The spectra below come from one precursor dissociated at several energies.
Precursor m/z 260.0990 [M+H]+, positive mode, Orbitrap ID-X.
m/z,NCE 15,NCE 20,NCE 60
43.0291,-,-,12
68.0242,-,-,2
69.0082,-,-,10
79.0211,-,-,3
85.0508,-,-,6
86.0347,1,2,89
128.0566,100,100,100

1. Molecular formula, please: C8H13N5O5
2. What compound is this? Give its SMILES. Nc1nc(N)n(C2OC(CO)C(O)C2O)c(=O)n1
3. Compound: 6-Amino-5-azacytidine
